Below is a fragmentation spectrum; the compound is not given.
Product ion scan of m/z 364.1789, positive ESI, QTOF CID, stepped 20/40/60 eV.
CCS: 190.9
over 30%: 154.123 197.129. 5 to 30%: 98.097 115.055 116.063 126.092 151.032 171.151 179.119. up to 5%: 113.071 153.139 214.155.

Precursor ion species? [M+H]+. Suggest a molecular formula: C19H26ClN3O2. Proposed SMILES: Cc1nn(Cc2ccccc2Cl)c(C)c1CNCC1(O)CCOCC1. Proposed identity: 4-{[({1-[(2-chlorophenyl)methyl]-3,5-dimethyl-1H-pyrazol-4-yl}methyl)amino]methyl}oxan-4-ol.
